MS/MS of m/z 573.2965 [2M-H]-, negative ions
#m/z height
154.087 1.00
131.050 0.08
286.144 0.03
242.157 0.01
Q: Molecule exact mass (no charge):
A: 287.1521
Q: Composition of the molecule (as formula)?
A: C17H21NO3
Q: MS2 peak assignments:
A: 154.087 C8H12NO2-, 131.050 C9H7O-
Q: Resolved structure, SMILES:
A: Cc1ccccc1CC(=O)N1CCC2(CC1)CC2C(=O)O
Q: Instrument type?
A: Bruker timsTOF Pro 2
Q: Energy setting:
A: 60 eV
Q: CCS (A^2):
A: 236.1
